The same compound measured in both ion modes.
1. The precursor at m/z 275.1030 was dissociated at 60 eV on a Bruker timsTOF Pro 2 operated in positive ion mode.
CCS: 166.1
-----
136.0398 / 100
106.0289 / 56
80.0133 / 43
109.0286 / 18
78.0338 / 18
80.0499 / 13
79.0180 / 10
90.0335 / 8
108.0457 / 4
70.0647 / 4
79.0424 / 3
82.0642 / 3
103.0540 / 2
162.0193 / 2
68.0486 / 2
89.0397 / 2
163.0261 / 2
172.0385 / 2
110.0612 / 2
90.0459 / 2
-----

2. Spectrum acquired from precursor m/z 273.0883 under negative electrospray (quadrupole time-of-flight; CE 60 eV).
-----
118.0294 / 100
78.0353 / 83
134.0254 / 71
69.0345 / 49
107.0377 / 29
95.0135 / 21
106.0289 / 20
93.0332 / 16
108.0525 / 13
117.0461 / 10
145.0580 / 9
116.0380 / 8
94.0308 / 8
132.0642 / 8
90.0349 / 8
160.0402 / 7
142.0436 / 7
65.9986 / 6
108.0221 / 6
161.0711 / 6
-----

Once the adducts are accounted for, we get 274.0957 from 275.1030 as [M+H]+, 274.0956 from 273.0883 as [M-H]-.
FORMULA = C14H14N2O4
FRAGMENTS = from the [M+H]+ precursor, 136.0398 C7H6NO2+; 109.0286 C6H5O2+; 106.0289 C6H4NO+; 80.0133 C4H2NO+; 78.0338 C5H4N+
SMILES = Cc1noc(C)c1CC(=O)Nc1ccc2c(c1)OCO2
